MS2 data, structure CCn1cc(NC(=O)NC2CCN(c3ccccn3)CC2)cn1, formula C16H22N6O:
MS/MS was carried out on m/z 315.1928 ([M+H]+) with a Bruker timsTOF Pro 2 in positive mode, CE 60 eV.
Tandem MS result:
+++, 30-100% at m/z 78.034 [C5H4N+] / 107.061 [C6H7N2+] / 133.077 [C8H9N2+].
++, 5-30% at m/z 110.035 [C4H4N3O+].
+, 0-5% at m/z 80.050 [C5H6N+] / 116.050 [C8H6N+] / 119.060 [C7H7N2+] / 131.061 [C8H7N2+] / 132.068 [C8H8N2+] / 145.076 [C9H9N2+] / 159.093 [C10H11N2+] / 161.108 [C10H13N2+].
Collision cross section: 179.0
